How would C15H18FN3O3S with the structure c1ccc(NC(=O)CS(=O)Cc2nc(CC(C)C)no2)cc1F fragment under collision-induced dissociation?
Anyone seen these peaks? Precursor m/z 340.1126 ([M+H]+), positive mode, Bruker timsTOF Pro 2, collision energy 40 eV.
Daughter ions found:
strong (>30%): 99.092 [C5H11N2+] 125.071 [C6H9N2O+]
medium (5-30%): 82.066 88.970 [C2HO2S+] 112.056 [C6H7FN+] 138.080 140.095 [C7H12N2O+] 150.035 [C8H5FNO+] 154.013 [C7H5FNS+] 154.067 [C8H9FNO+] 182.008 [C8H5FNOS+] 187.054
